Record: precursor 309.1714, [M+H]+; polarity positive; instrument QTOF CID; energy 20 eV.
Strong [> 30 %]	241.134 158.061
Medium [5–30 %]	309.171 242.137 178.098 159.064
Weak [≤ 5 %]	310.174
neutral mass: 308.1637
precursor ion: C18H21N4O+
fragments: 241.134 C15H17N2O+, 178.098 C9H12N3O+, 158.061 C10H8NO+
formula: C18H20N4O
smiles: Cn1c(C(=O)N2CCCC2Cn2cccn2)cc2ccccc21
name: 1-methyl-2-{2-[(1H-pyrazol-1-yl)methyl]pyrrolidine-1-carbonyl}-1H-indole
